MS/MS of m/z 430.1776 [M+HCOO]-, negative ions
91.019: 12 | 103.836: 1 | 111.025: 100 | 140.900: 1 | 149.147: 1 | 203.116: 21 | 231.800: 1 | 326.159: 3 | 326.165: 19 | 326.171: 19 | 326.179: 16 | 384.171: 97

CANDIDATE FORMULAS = C21H24FN3O3 (-2.0 ppm), C14H30ClFN5O2P (-4.1 ppm), C16H24FN5O5 (+8.4 ppm); 75 CHNOPSFCl formulas within 10 ppm
FORMULA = C21H24FN3O3
FRAGMENTS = 384.171 C21H23FN3O3-, 111.025 C6H4FO-, 91.019 C6H3O-
GROUPS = amide; tertiary amine; benzene ring; piperazine; aryl fluoride
SMILES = CN1CCN(C(=O)c2ccc(CNC(=O)COc3ccc(F)cc3)cc2)CC1
NAME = 2-(4-fluorophenoxy)-N-{[4-(4-methylpiperazine-1-carbonyl)phenyl]methyl}acetamide
INSTRUMENT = Bruker timsTOF Pro 2
COLLISION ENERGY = 20/40/60 eV combined
CCS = 202.3
